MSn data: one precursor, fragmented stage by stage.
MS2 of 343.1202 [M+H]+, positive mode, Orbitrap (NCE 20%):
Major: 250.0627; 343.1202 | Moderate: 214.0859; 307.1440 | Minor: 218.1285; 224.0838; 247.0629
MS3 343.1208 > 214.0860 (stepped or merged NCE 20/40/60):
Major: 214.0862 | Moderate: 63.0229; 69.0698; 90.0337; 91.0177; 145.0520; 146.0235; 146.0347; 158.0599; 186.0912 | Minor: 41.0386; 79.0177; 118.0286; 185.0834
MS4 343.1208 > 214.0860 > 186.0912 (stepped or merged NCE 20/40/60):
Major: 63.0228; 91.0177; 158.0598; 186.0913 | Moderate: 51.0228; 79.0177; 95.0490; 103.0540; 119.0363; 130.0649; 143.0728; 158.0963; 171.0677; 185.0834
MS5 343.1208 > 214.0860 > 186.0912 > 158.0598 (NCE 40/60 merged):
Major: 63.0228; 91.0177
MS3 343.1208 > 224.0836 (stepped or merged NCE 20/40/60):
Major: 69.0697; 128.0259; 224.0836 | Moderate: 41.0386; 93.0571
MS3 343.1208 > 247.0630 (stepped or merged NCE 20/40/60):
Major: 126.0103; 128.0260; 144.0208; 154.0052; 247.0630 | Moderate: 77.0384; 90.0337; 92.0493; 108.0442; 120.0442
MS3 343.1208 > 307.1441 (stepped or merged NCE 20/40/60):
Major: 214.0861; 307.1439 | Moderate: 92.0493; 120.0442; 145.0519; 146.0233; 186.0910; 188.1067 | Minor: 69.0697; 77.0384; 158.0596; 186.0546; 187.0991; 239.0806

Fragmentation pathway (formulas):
C19H20ClN2O2+ -(C6H8ClN)-> C13H12NO2+ -(CO)-> C12H12NO+ -(C2H4)-> C10H8NO+
C19H20ClN2O2+ -(C7H5NO)-> C12H15ClNO+
C19H20ClN2O2+ -(C6H8O)-> C13H12ClN2O+
C19H20ClN2O2+ -(ClH)-> C19H19N2O2+
Top-ranked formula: C19H19ClN2O2. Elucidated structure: O=C(Nc1ccccc1)c1ccc(Cl)c(NC(=O)C2CCCC2)c1.
